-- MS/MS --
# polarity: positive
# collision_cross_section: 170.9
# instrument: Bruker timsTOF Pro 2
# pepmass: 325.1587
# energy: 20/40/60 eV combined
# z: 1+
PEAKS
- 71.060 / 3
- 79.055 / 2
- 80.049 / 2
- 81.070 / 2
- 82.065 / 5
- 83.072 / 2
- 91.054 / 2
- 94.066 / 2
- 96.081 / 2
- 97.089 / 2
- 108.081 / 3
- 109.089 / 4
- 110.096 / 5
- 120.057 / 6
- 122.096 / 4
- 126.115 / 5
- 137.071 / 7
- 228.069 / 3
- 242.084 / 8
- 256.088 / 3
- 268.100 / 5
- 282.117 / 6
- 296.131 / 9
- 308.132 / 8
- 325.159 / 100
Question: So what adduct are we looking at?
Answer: [M+H]+
Question: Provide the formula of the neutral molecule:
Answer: C16H24N2O3S
Question: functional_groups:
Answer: secondary amine; tertiary amine; benzene ring; piperidine; pyrrolidine
Question: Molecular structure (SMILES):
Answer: CS(=O)(=O)c1cccc(OCCN2CCCC3CNCC32)c1
